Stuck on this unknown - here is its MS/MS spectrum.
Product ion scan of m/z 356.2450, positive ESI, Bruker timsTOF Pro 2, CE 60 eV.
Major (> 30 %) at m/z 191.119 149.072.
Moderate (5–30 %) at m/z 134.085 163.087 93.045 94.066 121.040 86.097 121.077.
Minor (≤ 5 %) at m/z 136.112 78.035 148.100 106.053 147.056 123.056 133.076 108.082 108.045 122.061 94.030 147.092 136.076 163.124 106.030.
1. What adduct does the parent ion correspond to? [M+H]+
2. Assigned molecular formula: C20H29N5O
3. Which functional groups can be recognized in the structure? amide, aniline nitrogen, pyridine, piperidine, imidazole
4. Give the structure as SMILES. CCCN(CC)c1ccc(C(=O)N2CCCC(c3nccn3C)C2)cn1
5. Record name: N-ethyl-5-[3-(1-methyl-1H-imidazol-2-yl)piperidine-1-carbonyl]-N-propylpyridin-2-amine
